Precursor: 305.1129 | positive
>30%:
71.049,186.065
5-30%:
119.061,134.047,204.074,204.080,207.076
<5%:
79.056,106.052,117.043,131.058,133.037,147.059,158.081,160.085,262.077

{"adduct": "[M+H]+", "neutral_mass": "304.1059", "formula": "C15H16N2O5", "groups": "ester, methoxy, benzene ring", "name": "methyl 2-{4-[5-(oxolan-2-yl)-1,2,4-oxadiazol-3-yl]phenoxy}acetate", "smiles": "COC(=O)COc1ccc(-c2noc(C3CCCO3)n2)cc1", "instrument": "Bruker timsTOF Pro 2", "collision_energy": "40 eV", "ccs": "177.4"}
